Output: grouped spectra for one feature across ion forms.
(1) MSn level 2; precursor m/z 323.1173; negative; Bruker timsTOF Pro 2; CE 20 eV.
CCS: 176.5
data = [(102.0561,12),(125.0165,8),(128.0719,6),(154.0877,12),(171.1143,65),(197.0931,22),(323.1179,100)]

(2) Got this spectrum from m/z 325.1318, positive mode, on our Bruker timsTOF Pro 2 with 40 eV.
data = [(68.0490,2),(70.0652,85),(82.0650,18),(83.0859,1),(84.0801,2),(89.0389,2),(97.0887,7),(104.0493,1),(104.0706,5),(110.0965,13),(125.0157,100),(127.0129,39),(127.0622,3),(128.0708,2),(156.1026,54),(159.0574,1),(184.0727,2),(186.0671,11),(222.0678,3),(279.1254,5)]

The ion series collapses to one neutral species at 324.1246 from 323.1173 as [M-H]-; 324.1245 from 325.1318 as [M+H]+.
What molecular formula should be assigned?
C16H21ClN2O3
Fragmentation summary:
from the [M+H]+ precursor, 156.1026 C8H14NO2+, 125.0157 C7H6Cl+, 110.0965 C7H12N+, 82.0650 C5H8N+, 70.0652 C4H8N+
Tentative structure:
CCN(CC(=O)O)C1CC(NC(=O)Cc2cccc(Cl)c2)C1
Exam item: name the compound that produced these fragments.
2-({3-[2-(3-chlorophenyl)acetamido]cyclobutyl}(ethyl)amino)acetic acid
